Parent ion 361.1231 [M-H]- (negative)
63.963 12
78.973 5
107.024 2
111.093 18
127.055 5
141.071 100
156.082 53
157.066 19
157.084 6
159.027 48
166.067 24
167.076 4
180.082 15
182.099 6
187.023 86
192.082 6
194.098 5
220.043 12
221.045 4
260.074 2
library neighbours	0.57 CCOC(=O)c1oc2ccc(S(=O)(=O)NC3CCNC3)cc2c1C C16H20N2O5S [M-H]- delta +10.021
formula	C18H22N2O4S
precursor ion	C18H21N2O4S-
groups	carboxylic acid, tertiary amine, sulfonamide, benzene ring, piperidine
name	2-[4-(2-methylnaphthalene-1-sulfonamido)piperidin-1-yl]acetic acid
smiles	N1(CC(=O)O)CCC(NS(=O)(=O)c2c(C)ccc3ccccc23)CC1
instrument	Bruker timsTOF Pro 2
collision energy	60 eV
ccs	182.9
